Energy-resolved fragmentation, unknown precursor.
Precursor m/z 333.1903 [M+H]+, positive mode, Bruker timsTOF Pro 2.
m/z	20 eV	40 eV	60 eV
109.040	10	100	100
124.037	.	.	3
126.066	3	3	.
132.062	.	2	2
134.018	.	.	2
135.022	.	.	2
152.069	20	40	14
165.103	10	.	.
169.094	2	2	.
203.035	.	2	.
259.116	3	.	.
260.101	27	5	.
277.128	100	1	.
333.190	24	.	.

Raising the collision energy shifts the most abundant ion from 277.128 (C11H16F3N4O+) to 109.040 (C5H5N2O+).
Which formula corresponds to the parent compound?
C15H23F3N4O
Please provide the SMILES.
Cc1cc(C(=O)N2CC(N)CCC2C(F)(F)F)nn1C(C)(C)C
